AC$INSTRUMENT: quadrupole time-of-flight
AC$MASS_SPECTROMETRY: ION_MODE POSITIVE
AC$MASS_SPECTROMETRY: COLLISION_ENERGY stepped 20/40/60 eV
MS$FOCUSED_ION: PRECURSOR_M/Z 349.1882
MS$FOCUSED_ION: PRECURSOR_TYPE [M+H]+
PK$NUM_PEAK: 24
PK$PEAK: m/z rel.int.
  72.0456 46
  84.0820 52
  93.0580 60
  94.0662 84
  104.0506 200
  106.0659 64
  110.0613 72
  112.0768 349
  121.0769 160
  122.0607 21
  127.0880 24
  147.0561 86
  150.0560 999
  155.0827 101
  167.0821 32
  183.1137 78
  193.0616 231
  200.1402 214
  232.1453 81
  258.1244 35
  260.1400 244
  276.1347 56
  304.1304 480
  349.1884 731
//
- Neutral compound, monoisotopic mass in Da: 348.1798
- Losses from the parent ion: C2H7N (dimethylamine or ethylamine) to 304.1304
- What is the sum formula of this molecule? C17H24N4O4
- Which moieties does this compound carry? carboxylic acid, amide, urea, pyridine, piperidine
- SMILES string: C1CN(C(=O)N(C)C)CCC1C(=O)NC(Cc1ccncc1)C(=O)O
